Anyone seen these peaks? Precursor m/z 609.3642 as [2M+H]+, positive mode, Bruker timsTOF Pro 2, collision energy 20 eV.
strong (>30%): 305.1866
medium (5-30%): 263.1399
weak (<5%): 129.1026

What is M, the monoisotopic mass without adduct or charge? 304.1787
Chemical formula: C17H24N2O3
Structure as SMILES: CC(C)Oc1cccc(CC(=O)N2CCNC(=O)CC2C)c1
